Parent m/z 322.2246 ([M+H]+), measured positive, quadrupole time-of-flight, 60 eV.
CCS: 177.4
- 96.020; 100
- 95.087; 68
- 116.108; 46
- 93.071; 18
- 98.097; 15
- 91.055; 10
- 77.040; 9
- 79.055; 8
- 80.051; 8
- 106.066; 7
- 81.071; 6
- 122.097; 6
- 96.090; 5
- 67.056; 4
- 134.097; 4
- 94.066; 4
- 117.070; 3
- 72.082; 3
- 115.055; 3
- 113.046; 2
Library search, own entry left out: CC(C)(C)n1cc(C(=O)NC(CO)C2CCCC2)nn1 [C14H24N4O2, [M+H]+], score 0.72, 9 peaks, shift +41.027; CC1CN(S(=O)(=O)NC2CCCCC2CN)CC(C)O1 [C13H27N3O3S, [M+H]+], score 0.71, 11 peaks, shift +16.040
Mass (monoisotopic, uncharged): 321.2165
Formula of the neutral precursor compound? C16H27N5O2
rdbe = 6
Notes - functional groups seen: amide; tertiary amine; morpholine
Report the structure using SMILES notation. CC1(C)CN(C2(CNC(=O)c3c[nH]nn3)CCCCC2)CCO1
